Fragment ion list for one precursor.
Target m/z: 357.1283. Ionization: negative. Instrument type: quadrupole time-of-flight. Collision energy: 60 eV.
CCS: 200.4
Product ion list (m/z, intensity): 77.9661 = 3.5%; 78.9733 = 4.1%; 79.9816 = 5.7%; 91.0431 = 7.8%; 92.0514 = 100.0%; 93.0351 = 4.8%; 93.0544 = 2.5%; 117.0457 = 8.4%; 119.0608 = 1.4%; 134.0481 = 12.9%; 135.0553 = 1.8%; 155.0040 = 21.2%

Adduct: [M-H]-
Formula: C19H22N2O3S
Smiles: CC1CCCc2ccccc2C1NC(=O)c1ccc(S(N)(=O)=O)cc1
